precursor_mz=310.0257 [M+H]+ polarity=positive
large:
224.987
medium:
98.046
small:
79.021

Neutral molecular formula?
C12H9Cl2N5O
Which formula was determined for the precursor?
C12H10Cl2N5O+
What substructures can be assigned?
benzene ring, furan, aryl chloride
Can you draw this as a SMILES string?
Clc1ccc(Cl)c(-c2ccc(CNc3nn[nH]n3)o2)c1
Instrument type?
Orbitrap ID-X
Energy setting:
NCE 20%
